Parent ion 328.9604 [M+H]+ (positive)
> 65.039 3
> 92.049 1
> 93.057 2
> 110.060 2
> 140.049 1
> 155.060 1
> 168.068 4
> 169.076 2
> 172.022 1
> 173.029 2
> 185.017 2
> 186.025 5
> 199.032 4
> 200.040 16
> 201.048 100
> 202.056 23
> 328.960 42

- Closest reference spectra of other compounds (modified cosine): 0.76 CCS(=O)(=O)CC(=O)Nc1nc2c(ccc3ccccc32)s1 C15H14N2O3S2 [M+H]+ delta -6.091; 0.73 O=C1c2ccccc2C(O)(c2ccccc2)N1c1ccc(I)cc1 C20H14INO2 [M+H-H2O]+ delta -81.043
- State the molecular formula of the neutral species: C11H9IN2S
- What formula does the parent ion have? C11H10IN2S+
- Annotate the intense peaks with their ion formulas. 202.056 C11H10N2S+; 201.048 C11H9N2S+; 200.040 C11H8N2S+; 186.025 C10H6N2S+
- What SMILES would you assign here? c1cc(C)cnc1Sc1ncccc1I
- Instrument: Orbitrap ID-X, MSn scans merged into one pseudo-MS2
- Energy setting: stepped or merged NCE 20/30/40/60
